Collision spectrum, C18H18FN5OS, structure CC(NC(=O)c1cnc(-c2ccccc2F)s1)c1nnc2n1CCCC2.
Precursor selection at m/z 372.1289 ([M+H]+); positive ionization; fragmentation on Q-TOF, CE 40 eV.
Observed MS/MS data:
strong (>30%): 150.103 [C8H12N3+] 124.087 [C6H10N3+] 206.008 [C10H5FNOS+] 178.012 [C9H5FNS+]
medium (5-30%): 249.049 [C12H10FN2OS+] 193.109 [C9H13N4O+] 180.028 [C9H7FNS+] 372.128 [C18H19FN5OS+] 108.056 [C5H6N3+]
weak (<5%): 208.005 109.063 82.040 [C3H4N3+]
CCS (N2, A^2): 193.8
